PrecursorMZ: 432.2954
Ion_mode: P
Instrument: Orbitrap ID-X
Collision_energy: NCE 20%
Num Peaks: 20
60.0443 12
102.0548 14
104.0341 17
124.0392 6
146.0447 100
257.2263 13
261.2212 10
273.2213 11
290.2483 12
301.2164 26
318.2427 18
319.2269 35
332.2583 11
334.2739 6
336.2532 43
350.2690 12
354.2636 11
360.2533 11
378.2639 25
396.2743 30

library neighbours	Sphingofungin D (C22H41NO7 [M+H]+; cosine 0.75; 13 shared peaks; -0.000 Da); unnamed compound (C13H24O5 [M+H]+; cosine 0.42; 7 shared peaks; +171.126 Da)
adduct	[M+H]+
formula	C22H41NO7
fragments	396.2743 C22H38NO5+; 378.2639 C22H36NO4+; 336.2532 C20H34NO3+; 319.2269 C20H31O3+; 318.2427 C20H32NO2+; 301.2164 C20H29O2+; 146.0447 C5H8NO4+; 104.0341 C3H6NO3+
neutral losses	H4O2 (two waters) to 396.2743
class	Fatty Acyls / Fatty acids and conjugates
groups	carboxylic acid; ester; alcohol; primary amine
name	Fumifungin
smiles	CCCCCCC(O)CCCCCCC=CC(O)C(OC(C)=O)C(O)C(N)C(=O)O
reported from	Aspergillus fumigatus
